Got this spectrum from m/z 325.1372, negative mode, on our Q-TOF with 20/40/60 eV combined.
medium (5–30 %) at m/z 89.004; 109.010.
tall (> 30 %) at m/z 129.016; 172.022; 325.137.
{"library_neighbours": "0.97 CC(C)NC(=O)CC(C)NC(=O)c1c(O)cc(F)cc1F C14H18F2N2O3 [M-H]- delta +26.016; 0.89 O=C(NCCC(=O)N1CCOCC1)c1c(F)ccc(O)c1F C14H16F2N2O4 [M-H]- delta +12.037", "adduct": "[M-H]-", "candidate_formulas": "C16H20F2N2O3 (+0.9 ppm), C9H17F3N8O2 (+5.6 ppm), C14H17F3N6 (-6.8 ppm); 43 CHNOPSFCl formulas within 10 ppm", "formula": "C16H20F2N2O3", "fragments": "172.022 C7H4F2NO2-; 129.016 C6H3F2O-", "smiles": "O=C(NCCC(=O)N1CCCCCC1)c1c(O)cc(F)cc1F"}
